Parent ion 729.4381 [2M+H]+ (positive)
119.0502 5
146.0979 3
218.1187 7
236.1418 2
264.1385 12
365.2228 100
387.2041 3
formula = C23H28N2O2
fragments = 365.2228 C23H29N2O2+; 264.1385 C18H18NO+; 218.1187 C13H16NO2+; 146.0979 C10H12N+; 119.0502 C8H7O+
smiles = Cc1cc2c(cc1C)N(C(=O)c1ccc(CN(C)C(=O)C(C)C)cc1)CC2
instrument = Bruker timsTOF Pro 2
collision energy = 20/40/60 eV combined
ccs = 272.8
